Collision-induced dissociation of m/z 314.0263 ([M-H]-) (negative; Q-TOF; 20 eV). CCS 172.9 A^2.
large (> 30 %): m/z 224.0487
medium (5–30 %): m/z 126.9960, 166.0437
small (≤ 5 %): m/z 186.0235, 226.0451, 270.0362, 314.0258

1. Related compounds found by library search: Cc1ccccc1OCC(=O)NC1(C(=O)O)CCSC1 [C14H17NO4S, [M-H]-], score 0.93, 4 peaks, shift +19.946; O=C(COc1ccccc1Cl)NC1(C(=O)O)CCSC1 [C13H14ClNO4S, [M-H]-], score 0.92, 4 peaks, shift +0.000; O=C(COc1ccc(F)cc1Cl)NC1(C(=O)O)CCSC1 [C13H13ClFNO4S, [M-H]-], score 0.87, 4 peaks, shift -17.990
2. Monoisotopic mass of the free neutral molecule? 315.0332
3. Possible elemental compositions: C10H9N3O9 (-1.0 ppm), C13H14ClNO4S (+1.2 ppm), C14H15ClFNS2 (+5.5 ppm), C7H14Cl2F3N3O3 (-9.1 ppm), C16H10FNO3S (-9.4 ppm); 76 CHNOPSFCl formulas within 10 ppm
4. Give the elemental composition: C13H14ClNO4S
5. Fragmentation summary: 224.0487 C11H11ClNO2-, 186.0235 C7H8NO3S-, 166.0437 C9H9ClN-, 126.9960 C6H4ClO-
6. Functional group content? carboxylic acid, amide, thioether, benzene ring, aryl chloride
7. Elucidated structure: O=C(COc1ccc(Cl)cc1)NC1(C(=O)O)CCSC1
